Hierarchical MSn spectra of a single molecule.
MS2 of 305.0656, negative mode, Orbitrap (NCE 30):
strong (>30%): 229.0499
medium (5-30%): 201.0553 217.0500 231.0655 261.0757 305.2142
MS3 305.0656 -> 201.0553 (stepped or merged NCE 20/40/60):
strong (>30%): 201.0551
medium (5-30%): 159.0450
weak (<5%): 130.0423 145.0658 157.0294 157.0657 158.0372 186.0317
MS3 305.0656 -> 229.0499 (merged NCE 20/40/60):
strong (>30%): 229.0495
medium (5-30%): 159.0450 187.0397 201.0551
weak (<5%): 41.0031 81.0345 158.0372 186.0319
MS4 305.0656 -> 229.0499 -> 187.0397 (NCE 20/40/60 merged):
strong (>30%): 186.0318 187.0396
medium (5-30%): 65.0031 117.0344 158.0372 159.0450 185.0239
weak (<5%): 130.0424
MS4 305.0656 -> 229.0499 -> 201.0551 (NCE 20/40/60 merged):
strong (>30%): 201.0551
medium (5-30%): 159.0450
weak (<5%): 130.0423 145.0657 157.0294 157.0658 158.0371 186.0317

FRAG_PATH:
C15H13O7- -(C3H4O4)-> C12H9O3-
C15H13O7- -(C2H4O3)-> C13H9O4- -(C2H2O)-> C11H7O3-
C15H13O7- -(C2H4O3)-> C13H9O4- -(CO)-> C12H9O3-
Identify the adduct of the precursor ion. [M-H]-
MolecularFormula: C15H14O7
Write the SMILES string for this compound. COC(C=Cc1c(O)cc2cc(C)oc(=O)c2c1O)C(=O)O
